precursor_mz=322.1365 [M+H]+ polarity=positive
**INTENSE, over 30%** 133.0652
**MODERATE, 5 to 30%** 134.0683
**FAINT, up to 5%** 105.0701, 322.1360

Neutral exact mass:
321.1289
Candidate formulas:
C16H17F2N3O2 (+1.1 ppm), C11H20F5N3S (-1.8 ppm), C13H24ClN3O2S (+4.5 ppm), C12H13F2N9 (+9.4 ppm); 42 CHNOPSFCl formulas within 10 ppm
From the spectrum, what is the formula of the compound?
C16H17F2N3O2
Major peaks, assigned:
133.0652 C9H9O+, 105.0701 C8H9+
Structural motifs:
amide; benzene ring
Enter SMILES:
Cc1cc(C)cc(C(=O)NC2(c3noc(C(F)F)n3)CCC2)c1
MS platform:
Bruker timsTOF Pro 2
CE:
20 eV
Collision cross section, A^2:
249.5
